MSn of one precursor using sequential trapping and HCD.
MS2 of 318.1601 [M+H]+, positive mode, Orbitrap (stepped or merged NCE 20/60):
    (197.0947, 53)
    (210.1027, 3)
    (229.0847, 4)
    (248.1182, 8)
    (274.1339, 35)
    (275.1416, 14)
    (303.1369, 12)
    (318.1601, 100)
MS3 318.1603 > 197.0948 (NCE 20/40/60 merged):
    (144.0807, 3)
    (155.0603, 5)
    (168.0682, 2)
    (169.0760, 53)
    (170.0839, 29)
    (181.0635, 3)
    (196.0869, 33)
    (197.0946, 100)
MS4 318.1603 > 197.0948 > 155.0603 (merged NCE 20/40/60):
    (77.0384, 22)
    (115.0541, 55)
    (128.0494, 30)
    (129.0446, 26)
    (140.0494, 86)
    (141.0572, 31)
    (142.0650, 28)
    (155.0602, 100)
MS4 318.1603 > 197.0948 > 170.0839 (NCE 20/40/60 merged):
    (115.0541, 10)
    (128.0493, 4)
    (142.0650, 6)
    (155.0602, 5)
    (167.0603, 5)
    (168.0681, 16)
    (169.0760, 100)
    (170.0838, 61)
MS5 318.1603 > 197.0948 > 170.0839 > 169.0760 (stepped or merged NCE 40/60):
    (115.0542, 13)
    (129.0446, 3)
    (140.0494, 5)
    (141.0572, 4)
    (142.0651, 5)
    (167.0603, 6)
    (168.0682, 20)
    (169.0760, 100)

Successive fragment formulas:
C20H20N3O+ -(C8H9O)-> C12H11N3+ -(C2H4N)-> C10H7N2+
C20H20N3O+ -(C8H9O)-> C12H11N3+ -(CHN)-> C11H10N2+ -(H)-> C11H9N2+
Q: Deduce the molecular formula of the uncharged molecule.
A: C20H19N3O
Q: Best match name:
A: 3-(4-methoxyphenyl)-2,5,7-trimethyl-3H-pyrido[4,3,2-de]quinazoline
Q: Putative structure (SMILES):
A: COc1ccc(N2C(C)=Nc3ccc(C)c4nc(C)cc2c34)cc1
